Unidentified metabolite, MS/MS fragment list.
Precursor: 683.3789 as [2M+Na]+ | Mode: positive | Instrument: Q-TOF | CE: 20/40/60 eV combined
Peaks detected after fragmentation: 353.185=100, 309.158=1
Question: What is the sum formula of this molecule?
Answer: C19H26N2O3
Question: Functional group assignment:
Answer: amide, alcohol, benzene ring, piperidine
Question: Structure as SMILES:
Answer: Cc1cc(C)cc(C(=O)N2CCCC(C(=O)NC3CC(O)C3)C2)c1
